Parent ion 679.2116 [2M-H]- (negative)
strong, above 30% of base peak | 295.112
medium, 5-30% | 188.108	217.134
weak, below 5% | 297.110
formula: C15H20N2O5S
smiles: CS(=O)(=O)N1CCCC(C(=O)NC(C(=O)O)c2ccccc2)C1
instrument: Bruker timsTOF Pro 2
collision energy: 40 eV
ccs: 250.8
